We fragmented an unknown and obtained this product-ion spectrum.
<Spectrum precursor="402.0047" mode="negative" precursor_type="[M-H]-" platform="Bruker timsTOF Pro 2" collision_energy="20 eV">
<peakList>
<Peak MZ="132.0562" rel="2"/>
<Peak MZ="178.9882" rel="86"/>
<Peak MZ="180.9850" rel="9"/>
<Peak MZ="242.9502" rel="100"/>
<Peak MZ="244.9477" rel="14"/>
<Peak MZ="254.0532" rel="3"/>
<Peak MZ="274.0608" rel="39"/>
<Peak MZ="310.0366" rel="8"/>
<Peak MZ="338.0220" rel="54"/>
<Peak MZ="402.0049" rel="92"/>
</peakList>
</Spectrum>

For [M-H]- the neutral molecule weighs 402.0047 + 1.0073 = 403.0120.
225 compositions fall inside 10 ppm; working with C14H9ClF3N5O2S (+0.5 ppm; RDBE 11).
Breaking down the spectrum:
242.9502 C7H3ClF3O2S-, loss of C7H5N5
178.9882 C7H3ClF3-, loss of C7H5N5O2S
Product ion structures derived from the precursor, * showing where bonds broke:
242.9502 *S(=O)(=O)c1cc(C(F)(F)F)ccc1Cl
178.9882 *c1cc(C(F)(F)F)ccc1Cl
The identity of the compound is O=S(=O)(Nc1ccccc1-n1cnnn1)c1cc(C(F)(F)F)ccc1Cl, formula C14H9ClF3N5O2S.
